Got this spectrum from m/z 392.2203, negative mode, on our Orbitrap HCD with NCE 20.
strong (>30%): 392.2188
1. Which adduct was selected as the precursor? [M-H]-
2. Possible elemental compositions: C21H27N7O (-0.3 ppm), C15H32ClF4N5 (-1.7 ppm), C20H37ClFNOS (+1.9 ppm), C23H36ClNS (+4.8 ppm); 23 CHNOPSFCl formulas within 5 ppm
3. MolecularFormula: C21H27N7O
4. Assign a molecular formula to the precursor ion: C21H26N7O-
